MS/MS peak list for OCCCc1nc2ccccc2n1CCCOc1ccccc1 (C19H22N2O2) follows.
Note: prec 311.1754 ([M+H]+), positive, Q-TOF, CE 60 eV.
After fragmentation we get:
77.039 477
107.049 136
131.061 600
145.077 999
159.092 665
171.092 198
173.108 387
187.124 212
CCS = 171.0
